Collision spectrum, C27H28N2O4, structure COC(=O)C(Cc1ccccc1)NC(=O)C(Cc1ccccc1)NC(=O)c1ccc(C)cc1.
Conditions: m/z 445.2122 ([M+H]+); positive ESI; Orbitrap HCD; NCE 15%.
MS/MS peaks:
266.1175 999 C17H16NO2+
180.1020 633 C10H14NO2+
238.1226 614 C16H16NO+
119.0498 88 C8H7O+
120.0810 35 C8H10N+
